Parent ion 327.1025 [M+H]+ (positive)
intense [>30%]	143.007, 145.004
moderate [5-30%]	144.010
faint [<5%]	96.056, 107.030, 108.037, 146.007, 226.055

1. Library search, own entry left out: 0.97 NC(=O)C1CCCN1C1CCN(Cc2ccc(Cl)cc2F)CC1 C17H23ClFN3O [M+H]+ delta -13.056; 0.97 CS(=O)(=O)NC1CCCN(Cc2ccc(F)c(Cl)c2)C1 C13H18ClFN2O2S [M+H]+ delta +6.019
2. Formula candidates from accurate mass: C14H16ClFN4O2 (+2.0 ppm), C17H23ClS2 (+6.9 ppm), C11H20ClFN4O2S (-8.4 ppm), C12H24ClN2O2PS (-9.9 ppm); 73 CHNOPSFCl formulas within 10 ppm
3. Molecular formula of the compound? C14H16ClFN4O2
4. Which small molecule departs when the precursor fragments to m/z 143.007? C7H12N4O2
5. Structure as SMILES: CC(CO)NC(=O)Nc1ccnn1Cc1ccc(Cl)c(F)c1
6. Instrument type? Bruker timsTOF Pro 2
7. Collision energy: 40 eV
8. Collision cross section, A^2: 176.3
